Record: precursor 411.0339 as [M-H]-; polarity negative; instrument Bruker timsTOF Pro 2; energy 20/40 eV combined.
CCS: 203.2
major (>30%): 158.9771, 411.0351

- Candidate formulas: C18H18Cl2N2O3S (-0.8 ppm), C22H6F2N4O3 (+0.9 ppm), C15H14FN4O5PS (+1.3 ppm), C10H9F4N8O4P (-2.1 ppm); 282 CHNOPSFCl formulas within 10 ppm
- Formula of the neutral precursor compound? C18H18Cl2N2O3S
- Total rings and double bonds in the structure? 10
- Which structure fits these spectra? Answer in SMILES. O=C(NCCc1ccc(Cl)cc1Cl)c1ccc(N2CCCS2(=O)=O)cc1
